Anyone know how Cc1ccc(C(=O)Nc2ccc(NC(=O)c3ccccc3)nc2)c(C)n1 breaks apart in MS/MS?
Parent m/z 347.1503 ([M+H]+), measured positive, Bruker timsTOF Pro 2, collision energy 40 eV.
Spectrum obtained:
**Large (>30%)** 105.034	226.098
**Medium (5-30%)** 77.039	134.061	171.092	198.103	329.139
**Small (<5%)** 106.065	133.077	183.080	197.095
